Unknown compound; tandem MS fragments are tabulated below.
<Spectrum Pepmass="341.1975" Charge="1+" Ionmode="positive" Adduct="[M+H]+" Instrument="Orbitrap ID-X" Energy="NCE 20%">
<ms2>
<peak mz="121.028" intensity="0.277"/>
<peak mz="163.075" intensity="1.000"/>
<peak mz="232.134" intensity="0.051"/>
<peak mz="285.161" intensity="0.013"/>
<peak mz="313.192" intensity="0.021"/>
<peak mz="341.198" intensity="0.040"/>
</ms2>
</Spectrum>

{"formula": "C19H24N4O2", "groups": "amide, benzene ring, pyrrolidine", "smiles": "C1(c2cn(C3CCN(C(=O)c4ccc(OC(C)C)cc4)C3)nn2)CC1"}
